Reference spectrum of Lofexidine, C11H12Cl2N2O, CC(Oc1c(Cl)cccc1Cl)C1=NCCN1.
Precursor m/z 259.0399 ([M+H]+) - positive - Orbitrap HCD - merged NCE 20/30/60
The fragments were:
98.0836	999	C5H10N2+
97.0759	693	C5H9N2+
259.0403	202	C11H13Cl2N2O+
70.0524	23	C3H6N2+
69.0571	23	C4H7N+
